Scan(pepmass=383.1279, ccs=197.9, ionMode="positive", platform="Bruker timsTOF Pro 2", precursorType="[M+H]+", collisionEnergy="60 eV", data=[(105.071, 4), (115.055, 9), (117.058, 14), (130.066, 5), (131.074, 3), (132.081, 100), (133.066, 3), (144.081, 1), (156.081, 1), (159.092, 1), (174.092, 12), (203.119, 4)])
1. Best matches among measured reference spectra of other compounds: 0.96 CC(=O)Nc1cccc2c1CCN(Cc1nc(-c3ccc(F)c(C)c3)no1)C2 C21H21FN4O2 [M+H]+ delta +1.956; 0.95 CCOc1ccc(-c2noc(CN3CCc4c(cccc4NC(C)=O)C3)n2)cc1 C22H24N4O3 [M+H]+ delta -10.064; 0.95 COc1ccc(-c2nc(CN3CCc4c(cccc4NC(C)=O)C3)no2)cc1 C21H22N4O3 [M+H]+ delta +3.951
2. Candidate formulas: C20H19ClN4O2 (+2.5 ppm), C18H15F5N4 (-2.8 ppm), C17H23Cl2F3N2 (+4.1 ppm), C17H22F4O3S (-5.1 ppm), C14H26N2O6S2 (-6.8 ppm); 147 CHNOPSFCl formulas within 10 ppm
3. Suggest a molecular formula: C20H19ClN4O2
4. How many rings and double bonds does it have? 13
5. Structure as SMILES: CC(=O)Nc1cccc2c1CCN(Cc1nc(-c3ccc(Cl)cc3)no1)C2
